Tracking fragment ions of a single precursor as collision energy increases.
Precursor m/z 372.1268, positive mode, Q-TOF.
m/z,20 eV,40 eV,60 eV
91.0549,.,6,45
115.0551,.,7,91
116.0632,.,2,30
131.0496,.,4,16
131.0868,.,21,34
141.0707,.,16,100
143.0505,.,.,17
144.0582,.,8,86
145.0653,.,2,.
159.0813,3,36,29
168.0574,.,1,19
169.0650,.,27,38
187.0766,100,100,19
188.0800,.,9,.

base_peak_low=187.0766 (C12H11O2+); base_peak_high=141.0707 (C11H9+)
Adduct: [M+H]+
Fragments: 187.0766 C12H11O2+, 169.0650 C12H9O+, 168.0574 C12H8O+, 159.0813 C11H11O+, 144.0582 C10H8O+, 143.0505 C10H7O+, 141.0707 C11H9+, 131.0868 C10H11+
Formula: C20H21NO4S
Smiles: Cc1ccc(S(C)(=O)=O)c(NC(=O)C2CC23CCOc2ccccc23)c1
Name: (3'R,4S)-N-(2-methanesulfonyl-5-methylphenyl)-2,3-dihydrospiro[1-benzopyran-4,1'-cyclopropane]-3'-carboxamide
